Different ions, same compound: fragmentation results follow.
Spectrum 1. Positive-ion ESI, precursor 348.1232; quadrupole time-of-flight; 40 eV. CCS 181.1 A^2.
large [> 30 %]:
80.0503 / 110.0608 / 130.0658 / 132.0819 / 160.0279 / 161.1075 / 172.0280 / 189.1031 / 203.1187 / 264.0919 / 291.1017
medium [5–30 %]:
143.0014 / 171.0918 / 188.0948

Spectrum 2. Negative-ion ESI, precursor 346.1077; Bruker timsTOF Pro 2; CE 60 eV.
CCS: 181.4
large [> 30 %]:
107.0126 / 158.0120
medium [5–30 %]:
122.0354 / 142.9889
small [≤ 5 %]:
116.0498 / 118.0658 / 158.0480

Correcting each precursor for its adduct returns 347.1159 from 348.1232 as [M+H]+, 347.1150 from 346.1077 as [M-H]-.
1. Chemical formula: C16H18ClN5O2
2. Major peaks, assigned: from the [M-H]- precursor, 158.0120 C5H5ClN3O-; 122.0354 C5H4N3O-; 118.0658 C8H8N-
3. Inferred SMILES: COc1ncc(Cl)c(NCC2CC(=O)N(C)C2c2ccncc2)n1
